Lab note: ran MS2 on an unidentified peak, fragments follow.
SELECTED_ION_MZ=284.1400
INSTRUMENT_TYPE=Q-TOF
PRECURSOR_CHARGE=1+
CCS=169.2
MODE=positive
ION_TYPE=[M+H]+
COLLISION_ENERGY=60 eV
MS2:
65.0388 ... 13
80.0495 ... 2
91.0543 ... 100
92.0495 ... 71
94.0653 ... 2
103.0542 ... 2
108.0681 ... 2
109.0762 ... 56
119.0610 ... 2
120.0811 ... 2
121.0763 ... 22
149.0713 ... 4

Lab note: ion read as [M+H]+, so M = 284.1400 - 1.0073 = 283.1327 Da.
formula_candidates=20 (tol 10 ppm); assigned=C16H17N3O2; error=+2.3 ppm; rdbe=10
Proposed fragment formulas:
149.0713 C8H9N2O+, loss of C8H9NO
121.0763 C7H9N2+, loss of C9H9NO2
109.0762 C6H9N2+, loss of C10H9NO2
92.0495 C6H6N+, loss of C10H12N2O2
91.0543 C7H7+, loss of C9H11N3O2; benzyl/tropylium
Proposed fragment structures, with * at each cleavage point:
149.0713 *CC(=O)Nc1cc(C)ccn1
109.0762 *Nc1cc(C)ccn1
92.0495 *c1cc(C)ccn1
91.0543 *Cc1ccccc1
The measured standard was N-{[(4-methylpyridin-2-yl)carbamoyl]methyl}-2-phenylacetamide (C16H17N3O2), SMILES Cc1ccnc(NC(=O)CNC(=O)Cc2ccccc2)c1.
